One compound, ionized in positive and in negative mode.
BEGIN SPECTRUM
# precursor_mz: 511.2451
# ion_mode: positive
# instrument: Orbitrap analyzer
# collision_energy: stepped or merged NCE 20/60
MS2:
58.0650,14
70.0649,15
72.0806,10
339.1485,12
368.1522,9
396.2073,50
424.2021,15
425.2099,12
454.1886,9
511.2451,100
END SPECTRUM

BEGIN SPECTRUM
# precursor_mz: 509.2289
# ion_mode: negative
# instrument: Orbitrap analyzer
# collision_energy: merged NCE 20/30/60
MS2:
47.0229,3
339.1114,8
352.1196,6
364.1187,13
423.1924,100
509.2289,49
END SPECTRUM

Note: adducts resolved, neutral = 510.2378 from 511.2451 as [M+H]+, 510.2362 from 509.2289 as [M-H]-.
FORMULA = C29H30N6O3
FRAGMENTS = from the [M+H]+ precursor, 454.1886 C26H24N5O3+, 72.0806 C4H10N+, 70.0649 C4H8N+, 58.0650 C3H8N+
SMILES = CN1CCN(c2ccc3nc(-c4ccc5nc(-c6cccc(OCCCC(=O)O)c6)[nH]c5c4)[nH]c3c2)CC1
